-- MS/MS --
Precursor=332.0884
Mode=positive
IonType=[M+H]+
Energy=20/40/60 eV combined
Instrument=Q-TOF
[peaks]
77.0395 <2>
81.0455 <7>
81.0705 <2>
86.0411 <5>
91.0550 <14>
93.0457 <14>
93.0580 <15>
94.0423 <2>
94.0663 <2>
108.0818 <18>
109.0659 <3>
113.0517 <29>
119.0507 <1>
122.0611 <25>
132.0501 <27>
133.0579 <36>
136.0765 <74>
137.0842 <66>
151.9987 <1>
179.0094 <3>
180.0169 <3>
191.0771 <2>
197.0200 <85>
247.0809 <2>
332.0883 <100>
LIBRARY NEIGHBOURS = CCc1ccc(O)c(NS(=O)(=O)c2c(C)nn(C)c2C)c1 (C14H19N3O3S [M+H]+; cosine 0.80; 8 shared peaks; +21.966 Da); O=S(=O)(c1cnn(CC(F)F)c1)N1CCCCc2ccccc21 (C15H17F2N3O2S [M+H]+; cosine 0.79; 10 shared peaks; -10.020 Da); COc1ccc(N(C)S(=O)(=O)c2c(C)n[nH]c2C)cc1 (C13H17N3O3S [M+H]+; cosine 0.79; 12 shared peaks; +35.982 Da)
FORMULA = C13H15F2N3O3S
SMILES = CCc1ccc(O)c(NS(=O)(=O)c2cnn(CC(F)F)c2)c1
